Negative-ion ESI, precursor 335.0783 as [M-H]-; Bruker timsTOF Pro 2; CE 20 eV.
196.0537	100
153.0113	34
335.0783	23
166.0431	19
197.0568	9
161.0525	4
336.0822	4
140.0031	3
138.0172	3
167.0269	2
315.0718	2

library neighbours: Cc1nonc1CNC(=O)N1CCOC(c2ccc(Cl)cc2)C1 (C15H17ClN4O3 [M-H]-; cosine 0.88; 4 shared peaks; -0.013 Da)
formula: C14H16ClF3N2O2
precursor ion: C14H15ClF3N2O2-
fragments: 196.0537 C10H11ClNO-; 166.0431 C9H9ClN-; 153.0113 C8H6ClO-; 140.0031 C7H5ClO-
groups: urea, benzene ring, morpholine, trifluoromethyl, aryl chloride
smiles: CC(NC(=O)N1CCOC(c2ccc(Cl)cc2)C1)C(F)(F)F
